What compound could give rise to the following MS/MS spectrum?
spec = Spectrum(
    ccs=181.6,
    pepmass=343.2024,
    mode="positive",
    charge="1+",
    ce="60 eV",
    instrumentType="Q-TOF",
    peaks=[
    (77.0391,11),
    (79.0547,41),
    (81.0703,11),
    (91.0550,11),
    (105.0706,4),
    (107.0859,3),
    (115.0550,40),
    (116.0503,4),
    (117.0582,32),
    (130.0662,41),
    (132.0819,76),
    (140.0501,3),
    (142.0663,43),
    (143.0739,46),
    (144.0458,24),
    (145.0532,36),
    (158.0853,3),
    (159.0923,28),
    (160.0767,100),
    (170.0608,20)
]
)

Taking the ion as [M+H]+, the neutral mass is 343.2024 - 1.0073 = 342.1951 Da.
Only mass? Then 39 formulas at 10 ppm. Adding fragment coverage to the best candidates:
C13H26N8OS +0.3 ppm, 84%
C20H26N2O3 +2.3 ppm, 100%
C14H27N6O2P +5.3 ppm, 84%
C13H23FN8O2 +6.8 ppm, 84%
Fragment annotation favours C20H26N2O3, with a +2.3 ppm error and RDBE of 9.
With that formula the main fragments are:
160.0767 C10H10NO+, loss of C10H17NO2
143.0739 C10H9N+, loss of C10H18NO3
142.0663 C10H8N+, loss of C10H19NO3
132.0819 C9H10N+, loss of C11H17NO3
130.0662 C9H8N+, loss of C11H19NO3; indolylmethyl (quinolinium)
115.0550 C9H7+, loss of C11H20N2O3
79.0547 C6H7+, loss of C14H20N2O3
Fragment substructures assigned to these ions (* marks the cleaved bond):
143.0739 *C(*)Cc1c[nH]c2ccccc12
142.0663 *C(*)Cc1c[nH]c2ccccc12
132.0819 *Cc1c[nH]c2ccccc12
130.0662 *Cc1c[nH]c2ccccc12
Conclusion: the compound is COC(=O)C(Cc1c[nH]c2ccccc12)NC(=O)CCC1CCCC1, formula C20H26N2O3.
No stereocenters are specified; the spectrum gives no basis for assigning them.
